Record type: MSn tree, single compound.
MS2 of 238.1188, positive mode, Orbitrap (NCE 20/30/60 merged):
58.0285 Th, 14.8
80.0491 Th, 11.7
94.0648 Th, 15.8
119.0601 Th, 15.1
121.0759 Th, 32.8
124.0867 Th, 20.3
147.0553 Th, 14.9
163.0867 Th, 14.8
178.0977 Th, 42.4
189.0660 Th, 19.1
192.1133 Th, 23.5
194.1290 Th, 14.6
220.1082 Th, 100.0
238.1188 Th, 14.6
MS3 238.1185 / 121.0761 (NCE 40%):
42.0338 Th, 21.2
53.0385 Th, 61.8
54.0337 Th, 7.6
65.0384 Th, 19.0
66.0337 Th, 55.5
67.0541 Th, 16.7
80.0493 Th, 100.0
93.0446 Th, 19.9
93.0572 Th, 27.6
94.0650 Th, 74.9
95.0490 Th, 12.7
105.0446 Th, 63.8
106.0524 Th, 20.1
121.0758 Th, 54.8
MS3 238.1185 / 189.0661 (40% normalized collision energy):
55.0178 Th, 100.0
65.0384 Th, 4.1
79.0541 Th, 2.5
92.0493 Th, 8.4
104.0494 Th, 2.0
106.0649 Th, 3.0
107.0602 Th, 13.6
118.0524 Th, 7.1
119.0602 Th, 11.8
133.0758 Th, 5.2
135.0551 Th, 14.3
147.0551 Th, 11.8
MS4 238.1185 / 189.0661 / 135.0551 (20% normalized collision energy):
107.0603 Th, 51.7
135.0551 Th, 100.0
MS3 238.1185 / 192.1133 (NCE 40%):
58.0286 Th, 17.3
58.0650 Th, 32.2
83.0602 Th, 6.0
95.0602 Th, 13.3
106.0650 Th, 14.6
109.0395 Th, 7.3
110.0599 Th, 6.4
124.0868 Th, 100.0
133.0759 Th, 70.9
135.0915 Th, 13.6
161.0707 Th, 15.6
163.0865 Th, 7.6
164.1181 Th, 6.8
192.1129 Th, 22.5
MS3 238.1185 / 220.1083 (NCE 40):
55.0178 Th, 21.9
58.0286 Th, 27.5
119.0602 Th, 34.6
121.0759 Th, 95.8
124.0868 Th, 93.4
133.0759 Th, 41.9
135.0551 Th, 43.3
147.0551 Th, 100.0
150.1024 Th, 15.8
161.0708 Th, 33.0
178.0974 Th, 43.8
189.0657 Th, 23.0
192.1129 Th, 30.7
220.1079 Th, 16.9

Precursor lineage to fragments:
C11H16N3O3+, minus C4H7NO3 gives C7H9N2+
C11H16N3O3+, minus CH7NO gives C10H9N2O2+, minus C3H2O gives C7H7N2O+
C11H16N3O3+, minus CH2O2 gives C10H14N3O+
C11H16N3O3+, minus H2O gives C11H14N3O2+
Precursor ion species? [M+H]+. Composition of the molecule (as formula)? C11H15N3O3. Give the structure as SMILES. CN1C(=O)CCC(C(=O)O)C1c1cnn(C)c1.
